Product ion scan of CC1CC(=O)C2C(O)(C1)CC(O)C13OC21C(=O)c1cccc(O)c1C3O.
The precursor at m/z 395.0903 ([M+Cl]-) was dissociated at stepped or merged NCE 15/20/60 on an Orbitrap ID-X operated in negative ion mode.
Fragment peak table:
359.1109 ... 100
341.1005 ... 80
267.1014 ... 27
72.9928 ... 18
277.0856 ... 14
279.1012 ... 13
175.0760 ... 10 C11H11O2-
323.0905 ... 10
295.0961 ... 9
249.0910 ... 8
265.0857 ... 7
209.0601 ... 7
395.0877 ... 7
305.0804 ... 5
251.1066 ... 4
93.0343 ... 4 C6H5O-
